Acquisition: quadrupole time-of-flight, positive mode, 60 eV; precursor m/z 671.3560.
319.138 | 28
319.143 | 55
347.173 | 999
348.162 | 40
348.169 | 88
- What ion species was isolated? [2M+Na]+
- Molecular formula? C20H24N2O2
- Determine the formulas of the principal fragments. 347.173 C20H24N2NaO2+, 319.143 C18H20N2NaO2+
- List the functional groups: amide; benzene ring; pyridine
- Which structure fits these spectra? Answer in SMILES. c1cnc(OCC)c(CNC(=O)Cc2ccc3c(c2)CCCC3)c1
- Compound: N-[(2-ethoxypyridin-3-yl)methyl]-2-(5,6,7,8-tetrahydronaphthalen-2-yl)acetamide
